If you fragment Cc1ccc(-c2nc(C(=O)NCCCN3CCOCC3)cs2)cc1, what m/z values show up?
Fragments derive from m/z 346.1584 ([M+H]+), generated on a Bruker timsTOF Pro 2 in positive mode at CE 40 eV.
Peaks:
Peak m/z	174.0380	201.0488	202.0328	220.0431	231.0596	259.0911
relative abundance	3	12	100	4	16	29
